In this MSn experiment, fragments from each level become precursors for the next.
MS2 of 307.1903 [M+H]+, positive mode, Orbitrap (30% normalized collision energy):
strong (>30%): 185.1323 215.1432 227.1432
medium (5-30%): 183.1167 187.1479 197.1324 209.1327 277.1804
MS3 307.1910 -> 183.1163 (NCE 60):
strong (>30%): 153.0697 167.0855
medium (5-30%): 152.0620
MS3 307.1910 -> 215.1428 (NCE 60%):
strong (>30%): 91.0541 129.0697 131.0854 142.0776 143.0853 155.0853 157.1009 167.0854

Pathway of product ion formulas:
C18H27O4+ -(C4H12O4)-> C14H15+
C18H27O4+ -(C3H8O3)-> C15H19O+
- Formula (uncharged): C18H26O4
- Structure, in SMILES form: COC(=O)CCC1(C)C(C)=CC(=O)C23COCC2CCCC13
